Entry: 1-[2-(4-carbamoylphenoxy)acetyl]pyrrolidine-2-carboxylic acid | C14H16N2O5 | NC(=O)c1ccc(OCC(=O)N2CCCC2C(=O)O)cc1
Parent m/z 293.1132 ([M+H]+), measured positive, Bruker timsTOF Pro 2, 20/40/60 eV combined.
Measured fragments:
DOMINANT (30-100%): 106.0538, 107.0502 [C7H7O+], 122.0624 [C7H8NO+], 131.0495, 156.0636, 197.1306, 248.0880, 293.1131 [C14H17N2O5+]
CCS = 170.5
